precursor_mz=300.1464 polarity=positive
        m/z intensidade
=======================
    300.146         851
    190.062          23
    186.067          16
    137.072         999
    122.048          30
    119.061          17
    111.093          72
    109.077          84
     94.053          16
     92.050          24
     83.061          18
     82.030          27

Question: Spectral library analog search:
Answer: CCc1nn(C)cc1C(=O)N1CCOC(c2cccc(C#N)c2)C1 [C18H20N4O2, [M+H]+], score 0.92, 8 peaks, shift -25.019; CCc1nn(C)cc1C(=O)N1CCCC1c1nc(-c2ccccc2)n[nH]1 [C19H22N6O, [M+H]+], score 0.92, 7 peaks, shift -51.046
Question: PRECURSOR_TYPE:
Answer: [M+H]+
Question: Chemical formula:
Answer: C15H17N5O2
Question: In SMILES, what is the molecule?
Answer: c1(-c2ccco2)nn(C)cc1NC(=O)c1cn(C)nc1CC
Question: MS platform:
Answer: Bruker timsTOF Pro 2
Question: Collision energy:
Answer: 20/40/60 eV combined
Question: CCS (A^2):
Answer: 173.6
